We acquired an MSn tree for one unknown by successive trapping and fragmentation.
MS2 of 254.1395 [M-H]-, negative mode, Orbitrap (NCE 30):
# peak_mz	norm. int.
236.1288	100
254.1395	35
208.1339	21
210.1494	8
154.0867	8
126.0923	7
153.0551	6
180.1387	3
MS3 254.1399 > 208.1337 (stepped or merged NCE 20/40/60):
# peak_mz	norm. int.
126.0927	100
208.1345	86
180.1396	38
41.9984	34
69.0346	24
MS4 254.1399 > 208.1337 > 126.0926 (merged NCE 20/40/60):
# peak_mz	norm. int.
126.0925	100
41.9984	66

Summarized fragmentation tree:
C13H20NO4- -(CH2O2)-> C12H18NO2- -(C5H6O)-> C7H12NO-
{"formula": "C13H21NO4", "smiles": "O=C(O)C1CCCC(C(=O)NCC2(CO)CC2)C1"}
